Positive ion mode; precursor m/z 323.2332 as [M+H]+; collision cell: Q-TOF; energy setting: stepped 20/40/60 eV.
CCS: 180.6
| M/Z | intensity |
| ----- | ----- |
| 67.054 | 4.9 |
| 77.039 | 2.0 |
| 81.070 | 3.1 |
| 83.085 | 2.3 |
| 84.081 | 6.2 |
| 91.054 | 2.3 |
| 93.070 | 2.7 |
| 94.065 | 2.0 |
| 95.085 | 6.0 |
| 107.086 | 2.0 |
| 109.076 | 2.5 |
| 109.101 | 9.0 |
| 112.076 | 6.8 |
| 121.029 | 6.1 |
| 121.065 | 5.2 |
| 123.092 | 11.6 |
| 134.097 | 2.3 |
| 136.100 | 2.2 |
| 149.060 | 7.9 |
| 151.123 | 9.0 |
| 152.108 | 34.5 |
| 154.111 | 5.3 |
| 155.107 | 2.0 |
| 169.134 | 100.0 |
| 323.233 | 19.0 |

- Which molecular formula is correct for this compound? C18H30N2O3
- Propose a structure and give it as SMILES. CCC1CC(Cc2nc(C3CCOC3C(C)(C)C)no2)CCO1
